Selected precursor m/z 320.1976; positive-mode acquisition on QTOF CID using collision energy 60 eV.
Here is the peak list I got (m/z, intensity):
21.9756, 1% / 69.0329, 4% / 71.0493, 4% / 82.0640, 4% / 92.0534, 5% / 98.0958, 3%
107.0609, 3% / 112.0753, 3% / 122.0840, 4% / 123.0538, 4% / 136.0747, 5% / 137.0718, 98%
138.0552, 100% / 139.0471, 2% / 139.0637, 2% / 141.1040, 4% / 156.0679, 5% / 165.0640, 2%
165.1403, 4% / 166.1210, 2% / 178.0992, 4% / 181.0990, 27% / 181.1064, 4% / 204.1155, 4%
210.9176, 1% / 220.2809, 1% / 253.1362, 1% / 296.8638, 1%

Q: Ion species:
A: [M+H]+
Q: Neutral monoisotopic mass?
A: 319.1896
Q: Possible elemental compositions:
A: C17H25N3O3 (+2.3 ppm), C15H30NO4P (-2.9 ppm), C15H22FN7 (-5.5 ppm), C17H25F4N (-6.2 ppm), C10H22FN9O2 (+7.1 ppm); 17 CHNOPSFCl formulas within 10 ppm
Q: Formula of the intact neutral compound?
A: C17H25N3O3
Q: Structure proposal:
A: CC(C)c1cc(C(=O)N2CCN(C(=O)C3CC3)CC2(C)C)no1
